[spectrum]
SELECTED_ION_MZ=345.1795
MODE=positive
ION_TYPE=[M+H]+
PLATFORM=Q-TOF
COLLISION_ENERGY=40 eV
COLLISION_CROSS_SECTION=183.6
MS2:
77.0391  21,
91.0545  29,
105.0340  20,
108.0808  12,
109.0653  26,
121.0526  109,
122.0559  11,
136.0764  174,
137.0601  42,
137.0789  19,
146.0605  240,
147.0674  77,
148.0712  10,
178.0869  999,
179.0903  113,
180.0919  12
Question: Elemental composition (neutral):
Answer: C17H23F3N2O2
Question: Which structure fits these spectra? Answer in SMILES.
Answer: COc1ccc(CNC2CCC(C(F)(F)F)CC2)cc1NC(C)=O
